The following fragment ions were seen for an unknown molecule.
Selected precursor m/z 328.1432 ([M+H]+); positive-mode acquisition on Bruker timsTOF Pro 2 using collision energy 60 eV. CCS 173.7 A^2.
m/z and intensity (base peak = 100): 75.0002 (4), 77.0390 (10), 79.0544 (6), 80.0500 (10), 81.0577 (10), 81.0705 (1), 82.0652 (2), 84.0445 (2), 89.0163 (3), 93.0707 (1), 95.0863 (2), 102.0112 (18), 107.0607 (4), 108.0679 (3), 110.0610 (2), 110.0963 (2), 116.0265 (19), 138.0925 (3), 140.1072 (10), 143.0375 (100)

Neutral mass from [M+H]+: 328.1432 - 1.0073 = 327.1359 Da.
Formula: C15H22ClN3O3, +2.9 ppm, RDBE 6 (one of 42 candidates at 10 ppm).
Peak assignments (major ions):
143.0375 C6H8ClN2+, loss of C9H15NO3
140.1072 C8H14NO+, loss of C7H9ClN2O2
81.0577 C5H7N+, loss of C10H16ClN2O3
80.0500 C5H6N+, loss of C10H17ClN2O3
77.0390 C6H5+, loss of C9H18ClN3O3
Substructure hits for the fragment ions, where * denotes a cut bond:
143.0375 *Cn1nc(C)c(Cl)c1C
81.0577 *C1CCCCN1*
80.0500 *C1CCCCN1*
Hence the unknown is Cc1nn(CC(=O)N2CCCCC2CCC(=O)O)c(C)c1Cl, corresponding to C15H22ClN3O3.
Can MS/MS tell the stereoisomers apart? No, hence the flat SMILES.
